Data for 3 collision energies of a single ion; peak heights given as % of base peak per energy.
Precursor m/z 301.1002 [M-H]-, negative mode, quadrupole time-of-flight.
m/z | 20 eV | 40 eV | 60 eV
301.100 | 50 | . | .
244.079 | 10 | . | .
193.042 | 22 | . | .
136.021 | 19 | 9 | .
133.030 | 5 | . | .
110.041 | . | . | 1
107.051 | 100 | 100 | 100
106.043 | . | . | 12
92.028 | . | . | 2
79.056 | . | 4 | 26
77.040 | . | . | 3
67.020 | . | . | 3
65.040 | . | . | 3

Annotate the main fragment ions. 244.079 C14H11FNO2-; 193.042 C9H6FN2O2-; 136.021 C7H3FNO-; 107.051 C7H7O-; 79.056 C6H7-
Deduce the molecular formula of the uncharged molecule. C16H15FN2O3
Annotation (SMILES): CNC(=O)c1cc(NC(=O)Cc2cccc(O)c2)ccc1F
